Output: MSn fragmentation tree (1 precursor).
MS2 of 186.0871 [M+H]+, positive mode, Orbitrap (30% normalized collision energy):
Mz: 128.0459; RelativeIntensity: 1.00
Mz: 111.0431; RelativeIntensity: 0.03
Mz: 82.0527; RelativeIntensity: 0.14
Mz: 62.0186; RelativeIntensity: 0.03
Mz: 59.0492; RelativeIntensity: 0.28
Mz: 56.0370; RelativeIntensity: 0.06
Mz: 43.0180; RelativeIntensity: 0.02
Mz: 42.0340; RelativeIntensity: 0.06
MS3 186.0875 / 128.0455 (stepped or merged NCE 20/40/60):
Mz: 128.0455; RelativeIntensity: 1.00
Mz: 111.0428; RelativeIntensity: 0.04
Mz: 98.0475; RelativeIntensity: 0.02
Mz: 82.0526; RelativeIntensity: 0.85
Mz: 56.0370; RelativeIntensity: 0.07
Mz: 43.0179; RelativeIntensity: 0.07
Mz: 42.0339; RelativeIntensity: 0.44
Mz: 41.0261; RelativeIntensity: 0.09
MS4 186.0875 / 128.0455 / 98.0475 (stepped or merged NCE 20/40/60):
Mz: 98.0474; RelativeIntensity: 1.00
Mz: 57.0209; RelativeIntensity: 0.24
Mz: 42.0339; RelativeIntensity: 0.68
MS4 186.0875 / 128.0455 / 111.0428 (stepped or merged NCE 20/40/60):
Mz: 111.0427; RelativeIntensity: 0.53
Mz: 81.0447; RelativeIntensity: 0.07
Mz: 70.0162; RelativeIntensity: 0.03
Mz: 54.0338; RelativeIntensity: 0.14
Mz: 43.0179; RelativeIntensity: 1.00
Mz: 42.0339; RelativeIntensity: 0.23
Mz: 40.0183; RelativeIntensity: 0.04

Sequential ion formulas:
C7H12N3O3+, minus C3H6O gives C4H6N3O2+, minus NO gives C4H6N2O+
C7H12N3O3+, minus C3H6O gives C4H6N3O2+, minus HO gives C4H5N3O+
- Which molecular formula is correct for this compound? C7H11N3O3
- Molecular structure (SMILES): Cc1ncc([N+](=O)[O-])n1CC(C)O
- State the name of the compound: Secnidazole
